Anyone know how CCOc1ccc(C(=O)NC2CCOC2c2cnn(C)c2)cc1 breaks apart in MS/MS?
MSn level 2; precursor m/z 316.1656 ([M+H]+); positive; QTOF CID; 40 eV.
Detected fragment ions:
121.0286;100%[C7H5O2+]  149.0599;50%[C9H9O2+]  93.0339;10%[C6H5O+]  214.0337;2%
Collision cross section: 181.6
